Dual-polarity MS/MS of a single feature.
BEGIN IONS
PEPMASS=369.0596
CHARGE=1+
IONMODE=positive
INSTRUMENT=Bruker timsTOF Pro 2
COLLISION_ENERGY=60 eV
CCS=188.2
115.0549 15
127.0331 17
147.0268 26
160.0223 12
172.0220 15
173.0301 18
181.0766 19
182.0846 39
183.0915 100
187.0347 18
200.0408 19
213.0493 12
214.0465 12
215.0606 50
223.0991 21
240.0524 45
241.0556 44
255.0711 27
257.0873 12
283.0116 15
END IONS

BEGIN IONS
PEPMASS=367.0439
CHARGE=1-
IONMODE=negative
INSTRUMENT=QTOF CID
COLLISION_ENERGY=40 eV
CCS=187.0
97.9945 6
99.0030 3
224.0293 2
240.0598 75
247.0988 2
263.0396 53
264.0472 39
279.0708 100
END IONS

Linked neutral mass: 368.0523 from 369.0596 as [M+H]+, 368.0512 from 367.0439 as [M-H]-
1. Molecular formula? C16H12N6OS2
2. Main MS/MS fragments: from the [M+H]+ precursor, 257.0873 C13H13N4S+; 255.0711 C13H11N4S+; 241.0556 C12H9N4S+; 160.0223 C9H6NS+
3. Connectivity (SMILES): n1c(NC(=O)c2cnns2)sc(-c2nccn2C)c1-c1ccccc1
